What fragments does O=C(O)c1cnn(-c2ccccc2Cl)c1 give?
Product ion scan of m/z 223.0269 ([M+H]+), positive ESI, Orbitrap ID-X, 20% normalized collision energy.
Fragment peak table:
223.027 100
179.037 18
205.016 5
163.020 3
141.022 3
178.006 2
